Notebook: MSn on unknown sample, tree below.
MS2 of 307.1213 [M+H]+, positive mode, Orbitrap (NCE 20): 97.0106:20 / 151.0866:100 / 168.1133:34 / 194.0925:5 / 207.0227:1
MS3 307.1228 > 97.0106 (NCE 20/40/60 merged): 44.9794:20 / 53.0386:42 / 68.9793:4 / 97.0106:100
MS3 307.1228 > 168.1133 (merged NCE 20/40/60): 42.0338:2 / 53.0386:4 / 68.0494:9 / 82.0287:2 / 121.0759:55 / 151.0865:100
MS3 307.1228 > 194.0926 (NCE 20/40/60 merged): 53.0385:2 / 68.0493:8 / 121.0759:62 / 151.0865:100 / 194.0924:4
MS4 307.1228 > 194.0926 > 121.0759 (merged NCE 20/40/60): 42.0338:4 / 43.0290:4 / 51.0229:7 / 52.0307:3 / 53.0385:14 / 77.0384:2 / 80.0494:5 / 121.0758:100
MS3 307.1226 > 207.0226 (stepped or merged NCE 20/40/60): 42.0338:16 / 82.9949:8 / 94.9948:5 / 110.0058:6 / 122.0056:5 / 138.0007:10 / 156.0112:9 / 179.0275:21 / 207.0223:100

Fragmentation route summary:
C14H19N4O2S+ -(C9H14N4O2)-> C5H5S+
C14H19N4O2S+ -(C6H5NOS)-> C8H14N3O+
C14H19N4O2S+ -(C5H7NS)-> C9H12N3O2+ -(C2H3NO2)-> C7H9N2+
Formula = C14H18N4O2S
Smiles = Cn1nc(CNC(=O)NCc2cccs2)c2c1CCOC2
